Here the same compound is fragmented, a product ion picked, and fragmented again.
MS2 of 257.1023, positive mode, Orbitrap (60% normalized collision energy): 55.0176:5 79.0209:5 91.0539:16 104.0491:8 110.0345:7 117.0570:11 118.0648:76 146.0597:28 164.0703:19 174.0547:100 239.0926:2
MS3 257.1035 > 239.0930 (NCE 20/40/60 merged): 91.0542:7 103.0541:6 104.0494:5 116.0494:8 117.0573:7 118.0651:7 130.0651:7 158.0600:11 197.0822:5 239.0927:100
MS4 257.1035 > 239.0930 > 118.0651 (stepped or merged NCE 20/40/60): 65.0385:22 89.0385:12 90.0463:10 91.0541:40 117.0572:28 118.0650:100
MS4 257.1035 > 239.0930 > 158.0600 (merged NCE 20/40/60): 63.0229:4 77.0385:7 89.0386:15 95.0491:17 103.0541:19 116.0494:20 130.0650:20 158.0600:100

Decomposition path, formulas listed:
C13H13N4O2+ -(H2O)-> C13H11N4O+ -(C5H3N3O)-> C8H8N+
C13H13N4O2+ -(H2O)-> C13H11N4O+ -(C3H3N3)-> C10H8NO+
- Ionization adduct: [M+H]+
- Write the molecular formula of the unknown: C13H12N4O2
- What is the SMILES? O=C1CCc2cc(C(=O)Nc3ccn[nH]3)ccc2N1
